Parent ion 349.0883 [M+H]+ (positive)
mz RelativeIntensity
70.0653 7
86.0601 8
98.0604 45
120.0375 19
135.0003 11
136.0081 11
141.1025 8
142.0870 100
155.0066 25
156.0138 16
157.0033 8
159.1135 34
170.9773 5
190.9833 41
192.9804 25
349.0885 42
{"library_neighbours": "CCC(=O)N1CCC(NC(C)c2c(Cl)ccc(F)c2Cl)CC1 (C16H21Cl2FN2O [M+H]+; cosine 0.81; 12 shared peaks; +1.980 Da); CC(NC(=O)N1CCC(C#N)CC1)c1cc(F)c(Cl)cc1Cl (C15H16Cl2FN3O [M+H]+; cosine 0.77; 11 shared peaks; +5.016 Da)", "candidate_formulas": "C15H19Cl2FN2O2 (+0.8 ppm), C11H20ClF2N2O4P (-2.0 ppm), C13H17FN2O6S (+5.4 ppm); 113 CHNOPSFCl formulas within 10 ppm", "formula": "C15H19Cl2FN2O2", "fragments": "190.9833 C8H6Cl2F+; 142.0870 C7H12NO2+; 98.0604 C5H8NO+", "smiles": "Fc1cc(C(C)NCC(O)CN2CCCC2=O)c(Cl)cc1Cl", "name": "1-(3-{[1-(2,4-dichloro-5-fluorophenyl)ethyl]amino}-2-hydroxypropyl)pyrrolidin-2-one", "instrument": "Bruker timsTOF Pro 2", "collision_energy": "stepped 20/40/60 eV", "ccs": "176.0"}
